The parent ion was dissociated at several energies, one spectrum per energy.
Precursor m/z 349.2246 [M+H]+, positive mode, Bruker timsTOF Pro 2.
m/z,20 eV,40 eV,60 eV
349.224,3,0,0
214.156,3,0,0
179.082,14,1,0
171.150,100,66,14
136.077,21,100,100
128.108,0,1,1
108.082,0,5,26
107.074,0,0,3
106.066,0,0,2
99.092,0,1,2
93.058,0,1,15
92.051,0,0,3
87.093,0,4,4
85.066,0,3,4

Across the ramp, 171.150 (C9H19N2O+) is the base peak at the low end and 136.077 (C8H10NO+) at the high end.
1. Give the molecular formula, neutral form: C18H28N4O3
2. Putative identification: N-[(4,6-dimethyl-2-oxo-1,2-dihydropyridin-3-yl)methyl]-4-[(oxolan-2-yl)methyl]piperazine-1-carboxamide
3. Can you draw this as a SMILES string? Cc1cc(C)c(CNC(=O)N2CCN(CC3CCCO3)CC2)c(=O)[nH]1
